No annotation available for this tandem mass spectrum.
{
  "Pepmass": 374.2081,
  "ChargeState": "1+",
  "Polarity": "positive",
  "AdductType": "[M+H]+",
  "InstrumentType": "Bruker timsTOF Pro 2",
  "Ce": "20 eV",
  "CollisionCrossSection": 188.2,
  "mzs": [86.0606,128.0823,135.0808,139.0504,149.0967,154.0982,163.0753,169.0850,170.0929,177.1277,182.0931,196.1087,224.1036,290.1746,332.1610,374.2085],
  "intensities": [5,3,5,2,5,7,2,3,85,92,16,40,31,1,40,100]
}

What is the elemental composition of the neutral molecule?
C20H27N3O4
Number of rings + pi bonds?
9
Suggested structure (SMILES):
Cc1ccc(C(C)C)c(OC(C)C(=O)N2CCOC(c3noc(C)n3)C2)c1
What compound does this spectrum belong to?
1-[2-(5-methyl-1,2,4-oxadiazol-3-yl)morpholin-4-yl]-2-[5-methyl-2-(propan-2-yl)phenoxy]propan-1-one
